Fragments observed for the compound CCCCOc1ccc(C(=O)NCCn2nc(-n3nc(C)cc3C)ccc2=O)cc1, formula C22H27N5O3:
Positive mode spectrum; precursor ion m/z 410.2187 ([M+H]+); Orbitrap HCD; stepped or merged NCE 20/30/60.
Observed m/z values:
BIG PEAKS (over 30%) | 121.028 [C7H5O2+]	177.091 [C11H13O2+]
MID-SIZE PEAKS (5 to 30%) | 220.133 [C13H18NO2+]	410.218 [C22H28N5O3+]
SMALL PEAKS (up to 5%) | 164.070 [C9H10NO2+]	217.108 [C11H13N4O+]	231.161
